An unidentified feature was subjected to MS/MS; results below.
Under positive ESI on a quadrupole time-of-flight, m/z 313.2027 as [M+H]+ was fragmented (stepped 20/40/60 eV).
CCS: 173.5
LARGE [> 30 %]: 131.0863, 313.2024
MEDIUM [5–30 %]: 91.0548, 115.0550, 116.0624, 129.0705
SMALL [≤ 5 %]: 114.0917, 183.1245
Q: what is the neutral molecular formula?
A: C18H24N4O
Q: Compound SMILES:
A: OC1(Cn2ccnn2)CCCN(Cc2ccc3c(c2)CCC3)C1
